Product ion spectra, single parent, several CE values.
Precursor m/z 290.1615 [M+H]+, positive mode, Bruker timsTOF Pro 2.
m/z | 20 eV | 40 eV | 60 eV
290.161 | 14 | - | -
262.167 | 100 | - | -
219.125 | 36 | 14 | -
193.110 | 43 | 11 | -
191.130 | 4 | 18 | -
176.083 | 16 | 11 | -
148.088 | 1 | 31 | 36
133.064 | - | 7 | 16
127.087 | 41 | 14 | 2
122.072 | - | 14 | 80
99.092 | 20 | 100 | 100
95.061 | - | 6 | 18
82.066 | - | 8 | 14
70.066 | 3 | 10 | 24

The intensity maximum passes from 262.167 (C13H20N5O+) at low energy to 99.092 (C5H11N2+) at high energy.
1. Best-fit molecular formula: C14H19N5O2
2. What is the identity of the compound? 4-{[3-(1,5-dimethyl-1H-pyrazol-4-yl)-1,2-oxazol-5-yl]methyl}-3-methylpiperazin-2-one
3. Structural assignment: Cc1c(-c2cc(CN3CCNC(=O)C3C)on2)cnn1C
